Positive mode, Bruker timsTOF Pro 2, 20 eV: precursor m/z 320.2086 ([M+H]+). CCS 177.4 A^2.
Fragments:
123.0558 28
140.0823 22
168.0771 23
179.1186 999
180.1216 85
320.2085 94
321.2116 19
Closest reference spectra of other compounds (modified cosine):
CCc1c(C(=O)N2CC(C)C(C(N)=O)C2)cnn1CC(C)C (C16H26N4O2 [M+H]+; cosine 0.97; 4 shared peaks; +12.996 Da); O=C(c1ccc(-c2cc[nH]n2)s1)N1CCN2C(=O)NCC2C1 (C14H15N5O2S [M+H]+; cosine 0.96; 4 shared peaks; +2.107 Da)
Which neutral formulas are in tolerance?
C16H25N5O2 (+1.6 ppm), C16H33NOS2 (+3.0 ppm), C14H30N3O3P (-3.6 ppm); 11 CHNOPSFCl formulas within 10 ppm
Formula:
C16H25N5O2
Formula, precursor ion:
C16H26N5O2+
Major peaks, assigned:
179.1186 C10H15N2O+
double_bond_equivalents:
7
Annotation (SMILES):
CCc1c(C(=O)N2CCN3C(=O)NCC3C2)cnn1CC(C)C
